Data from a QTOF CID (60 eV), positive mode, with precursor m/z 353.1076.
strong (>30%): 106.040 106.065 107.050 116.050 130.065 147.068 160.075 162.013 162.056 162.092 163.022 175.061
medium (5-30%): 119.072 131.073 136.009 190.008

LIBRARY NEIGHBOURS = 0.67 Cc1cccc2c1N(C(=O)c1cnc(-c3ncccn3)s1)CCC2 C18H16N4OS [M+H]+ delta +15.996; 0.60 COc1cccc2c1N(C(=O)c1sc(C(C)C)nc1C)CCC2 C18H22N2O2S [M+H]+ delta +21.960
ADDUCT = [M+H]+
FORMULA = C18H16N4O2S
FRAGMENTS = 162.056 C9H8NO2+; 162.013 C7H4N3S+; 116.050 C8H6N+
SMILES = COc1cccc2c1N(C(=O)c1cnc(-c3ncccn3)s1)CCC2
